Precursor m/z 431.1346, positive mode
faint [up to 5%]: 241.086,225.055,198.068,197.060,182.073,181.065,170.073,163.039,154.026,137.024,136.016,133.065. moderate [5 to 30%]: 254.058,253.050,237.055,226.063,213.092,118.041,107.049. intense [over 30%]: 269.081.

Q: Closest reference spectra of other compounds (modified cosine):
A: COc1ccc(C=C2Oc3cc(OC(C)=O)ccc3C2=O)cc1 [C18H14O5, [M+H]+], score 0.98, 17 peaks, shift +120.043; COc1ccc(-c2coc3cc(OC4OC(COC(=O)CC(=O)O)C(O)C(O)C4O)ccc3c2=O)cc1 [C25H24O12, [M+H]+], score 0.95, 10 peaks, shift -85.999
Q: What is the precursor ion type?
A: [M+H]+
Q: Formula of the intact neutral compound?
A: C22H22O9
Q: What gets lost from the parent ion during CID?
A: C6H10O5 (an anhydrohexose) to 269.081
Q: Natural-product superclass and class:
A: Shikimates and Phenylpropanoids / Isoflavonoids
Q: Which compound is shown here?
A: Ononin
Q: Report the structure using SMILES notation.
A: COc1ccc(-c2coc3cc(OC4OC(CO)C(O)C(O)C4O)ccc3c2=O)cc1
Q: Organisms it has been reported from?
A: Trifolium pratense, Glycyrrhiza uralensis, among others
Q: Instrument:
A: Orbitrap ID-X
Q: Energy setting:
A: 60% (normalized)
